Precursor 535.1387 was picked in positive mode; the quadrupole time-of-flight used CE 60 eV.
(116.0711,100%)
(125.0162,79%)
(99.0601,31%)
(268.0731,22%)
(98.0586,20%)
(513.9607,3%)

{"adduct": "[2M+H]+", "formula": "C13H14ClNO3", "precursor_ion": "C26H29Cl2N2O6+", "diagnostic_ions": "125.0162 = chlorobenzyl", "smiles": "O=C(O)C1CCN(C(=O)Cc2cccc(Cl)c2)C1"}
